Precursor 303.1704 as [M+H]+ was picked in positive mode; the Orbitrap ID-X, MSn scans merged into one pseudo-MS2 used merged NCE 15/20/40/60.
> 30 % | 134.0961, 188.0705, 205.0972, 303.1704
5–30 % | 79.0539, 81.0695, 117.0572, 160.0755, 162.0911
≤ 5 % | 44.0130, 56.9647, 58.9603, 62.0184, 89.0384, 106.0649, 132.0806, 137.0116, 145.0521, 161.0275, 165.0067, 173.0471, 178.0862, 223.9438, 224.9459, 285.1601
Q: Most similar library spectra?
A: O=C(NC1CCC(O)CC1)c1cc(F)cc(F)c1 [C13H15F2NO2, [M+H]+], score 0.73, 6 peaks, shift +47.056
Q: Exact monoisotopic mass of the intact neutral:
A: 302.1630
Q: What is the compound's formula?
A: C17H22N2O3
Q: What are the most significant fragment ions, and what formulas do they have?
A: 205.0972 C11H13N2O2+, 188.0705 C11H10NO2+, 160.0755 C10H10NO+, 134.0961 C9H12N+, 81.0695 C6H9+
Q: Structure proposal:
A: CC1(C)C(=O)Nc2ccc(C(=O)NC3CCC(O)CC3)cc21
